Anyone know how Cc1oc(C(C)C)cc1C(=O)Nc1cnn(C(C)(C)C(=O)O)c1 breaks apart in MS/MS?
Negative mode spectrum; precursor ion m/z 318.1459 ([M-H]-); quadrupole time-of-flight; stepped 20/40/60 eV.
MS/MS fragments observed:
<masses>318.146 274.156 258.125 247.145 232.109 231.150 231.102 218.105 204.091 189.054 166.087 123.081 122.025 108.056 108.020 107.049</masses>
<heights>100.0 69.9 5.2 64.4 19.5 13.4 4.6 2.1 7.7 4.0 2.8 13.9 2.7 4.4 3.5 2.2</heights>
CCS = 189.7
